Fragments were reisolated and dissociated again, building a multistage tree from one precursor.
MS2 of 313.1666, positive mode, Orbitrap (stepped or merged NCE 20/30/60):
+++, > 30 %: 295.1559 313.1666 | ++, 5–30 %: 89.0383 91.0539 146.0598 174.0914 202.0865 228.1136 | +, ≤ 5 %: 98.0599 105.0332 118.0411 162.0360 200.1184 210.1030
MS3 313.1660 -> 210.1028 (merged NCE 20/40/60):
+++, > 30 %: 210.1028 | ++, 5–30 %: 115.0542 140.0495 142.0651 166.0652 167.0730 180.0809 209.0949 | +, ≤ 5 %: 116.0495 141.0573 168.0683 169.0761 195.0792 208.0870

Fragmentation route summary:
C17H21N4O2+ -(C4H9NO2)-> C13H12N3+
Adduct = [M+H]+
Formula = C17H20N4O2
Smiles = Cc1[nH]nc(NC(=O)c2ccc(CN3CCCC3=O)cc2)c1C
